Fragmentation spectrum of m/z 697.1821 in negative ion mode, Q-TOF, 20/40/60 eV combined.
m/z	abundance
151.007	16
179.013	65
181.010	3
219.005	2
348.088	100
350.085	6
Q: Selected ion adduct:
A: [2M-H]-
Q: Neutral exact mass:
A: 349.0942
Q: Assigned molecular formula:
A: C15H16ClN5O3
Q: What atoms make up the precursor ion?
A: C30H31Cl2N10O6-
Q: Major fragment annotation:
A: 179.013 C7H4ClN4-
Q: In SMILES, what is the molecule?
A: O=C(O)C1CCCCN1C(=O)Cn1nnc(-c2ccc(Cl)cc2)n1
